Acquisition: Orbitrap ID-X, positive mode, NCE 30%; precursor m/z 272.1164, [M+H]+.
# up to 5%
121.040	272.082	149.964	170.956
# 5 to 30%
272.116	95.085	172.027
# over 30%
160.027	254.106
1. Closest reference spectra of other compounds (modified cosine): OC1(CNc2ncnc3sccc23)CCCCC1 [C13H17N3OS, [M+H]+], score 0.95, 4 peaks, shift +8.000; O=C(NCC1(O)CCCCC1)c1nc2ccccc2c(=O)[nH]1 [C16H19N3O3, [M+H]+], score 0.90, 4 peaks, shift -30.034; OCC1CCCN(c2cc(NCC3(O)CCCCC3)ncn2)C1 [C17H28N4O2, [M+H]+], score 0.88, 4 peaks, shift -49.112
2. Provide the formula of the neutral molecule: C12H18ClN3O2
3. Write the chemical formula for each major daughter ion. 254.106 C12H17ClN3O+; 160.027 C5H7ClN3O+; 95.085 C7H11+
4. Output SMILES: COc1ncc(Cl)c(NCC2(O)CCCCC2)n1
